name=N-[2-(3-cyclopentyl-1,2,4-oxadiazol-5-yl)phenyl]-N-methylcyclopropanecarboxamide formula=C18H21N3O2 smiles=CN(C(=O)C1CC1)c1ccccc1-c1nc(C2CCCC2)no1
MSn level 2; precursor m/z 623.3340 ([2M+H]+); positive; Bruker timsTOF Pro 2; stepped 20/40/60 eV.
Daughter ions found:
+++, > 30 %: 244.1452 [C14H18N3O+] 312.1716 [C18H22N3O2+]. ++, 5–30 %: 132.0452 [C8H6NO+] 134.0624 [C8H8NO+]. +, ≤ 5 %: 111.0922 [C6H11N2+] 131.0609 [C8H7N2+] 149.0713 266.0922 [C15H12N3O2+].
Collision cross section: 245.6
